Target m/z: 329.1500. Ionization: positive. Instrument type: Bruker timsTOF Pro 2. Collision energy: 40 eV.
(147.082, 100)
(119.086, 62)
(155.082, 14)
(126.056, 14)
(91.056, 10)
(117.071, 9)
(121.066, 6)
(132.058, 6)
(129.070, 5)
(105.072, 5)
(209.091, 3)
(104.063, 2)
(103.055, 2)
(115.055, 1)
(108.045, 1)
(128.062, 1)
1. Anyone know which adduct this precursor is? [M+H]+
2. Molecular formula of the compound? C18H20N2O4
3. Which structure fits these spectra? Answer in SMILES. Cc1ccc2c(c1)CCC(C(=O)N1CC(c3cc(CO)on3)C1)O2
